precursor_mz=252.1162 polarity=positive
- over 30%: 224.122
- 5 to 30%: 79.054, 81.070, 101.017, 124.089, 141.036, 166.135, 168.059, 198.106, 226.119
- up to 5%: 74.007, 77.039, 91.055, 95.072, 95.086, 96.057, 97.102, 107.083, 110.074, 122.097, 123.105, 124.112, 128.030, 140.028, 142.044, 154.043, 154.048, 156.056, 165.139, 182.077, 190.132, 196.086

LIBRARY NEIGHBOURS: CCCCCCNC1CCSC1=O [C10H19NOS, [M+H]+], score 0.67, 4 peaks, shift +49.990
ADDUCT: [M+H-NH3]+
FORMULA: C12H20N4OS
SMILES: NC(=O)C(C)Sc1nc(CCC2CCCC2)n[nH]1
NAME: 2-{[3-(2-cyclopentylethyl)-1H-1,2,4-triazol-5-yl]sulfanyl}propanamide
INSTRUMENT: Bruker timsTOF Pro 2
COLLISION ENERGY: 40 eV
CCS: 159.3
